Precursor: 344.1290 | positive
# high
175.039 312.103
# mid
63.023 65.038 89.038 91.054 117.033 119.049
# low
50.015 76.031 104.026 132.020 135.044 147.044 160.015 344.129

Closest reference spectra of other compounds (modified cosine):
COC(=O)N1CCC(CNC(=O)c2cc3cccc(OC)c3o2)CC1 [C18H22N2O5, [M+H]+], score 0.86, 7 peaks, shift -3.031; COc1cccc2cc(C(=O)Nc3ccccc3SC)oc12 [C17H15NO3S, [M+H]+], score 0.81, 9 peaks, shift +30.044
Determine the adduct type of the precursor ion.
[M+H]+
Which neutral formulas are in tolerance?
C17H20F3NOS (-0.1 ppm), C19H18FNO4 (-0.8 ppm), C7H18F5N7OS (+1.0 ppm), C10H17F4N7S (+4.4 ppm), C20H14FN5 (-4.7 ppm); 34 CHNOPSFCl formulas within 5 ppm
What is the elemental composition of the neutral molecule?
C19H18FNO4
Assign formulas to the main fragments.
312.103 C18H15FNO3+, 175.039 C10H7O3+, 135.044 C8H7O2+, 119.049 C8H7O+, 117.033 C8H5O+, 91.054 C7H7+, 89.038 C7H5+, 76.031 C6H4+
Which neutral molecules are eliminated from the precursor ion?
CH4O (methanol) to 312.103
Annotation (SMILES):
COc1cccc2cc(C(=O)NCC(OC)c3cccc(F)c3)oc12
Which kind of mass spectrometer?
Orbitrap ID-X, MSn scans merged into one pseudo-MS2
Energy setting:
merged NCE 15/20/40/60
